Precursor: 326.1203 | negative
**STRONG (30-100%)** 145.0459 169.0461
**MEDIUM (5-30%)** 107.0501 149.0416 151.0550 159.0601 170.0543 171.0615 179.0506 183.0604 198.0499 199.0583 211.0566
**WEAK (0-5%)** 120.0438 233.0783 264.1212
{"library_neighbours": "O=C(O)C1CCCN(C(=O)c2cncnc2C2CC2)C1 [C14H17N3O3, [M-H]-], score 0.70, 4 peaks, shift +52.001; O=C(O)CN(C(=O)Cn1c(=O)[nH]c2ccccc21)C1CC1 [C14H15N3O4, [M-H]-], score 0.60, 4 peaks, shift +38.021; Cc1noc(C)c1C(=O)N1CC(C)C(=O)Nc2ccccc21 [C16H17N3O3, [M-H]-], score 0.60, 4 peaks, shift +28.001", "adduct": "[M-H]-", "formula": "C19H18FNO3", "fragments": "211.0566 C14H8FO-, 171.0615 C12H8F-, 145.0459 C10H6F-", "smiles": "O=C(O)C1C2CN(C(=O)CCc3ccc(F)c4ccccc34)CC21", "instrument": "Bruker timsTOF Pro 2", "collision_energy": "60 eV", "ccs": "189.3"}
